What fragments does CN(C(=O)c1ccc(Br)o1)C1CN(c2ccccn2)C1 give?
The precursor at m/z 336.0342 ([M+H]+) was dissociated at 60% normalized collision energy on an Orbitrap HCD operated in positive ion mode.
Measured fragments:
minor (≤ 5 %) at m/z 78.034 [C5H4N+],110.060 [C6H8NO+],116.933 [C3H2Br+],118.052 [C7H6N2+],131.060 [C8H7N2+],182.071,184.087,210.103 [C13H12N3+].
moderate (5–30 %) at m/z 96.044 [C5H6NO+],106.065 [C7H8N+],107.060 [C6H7N2+],116.049 [C8H6N+],132.068 [C8H8N2+],134.060 [C8H8NO+],170.071 [C10H8N3+],172.923 [C5H2BrO2+],185.955 [C6H5BrNO+],196.087 [C12H10N3+],228.113 [C13H14N3O+].
major (> 30 %) at m/z 133.076 [C8H9N2+].
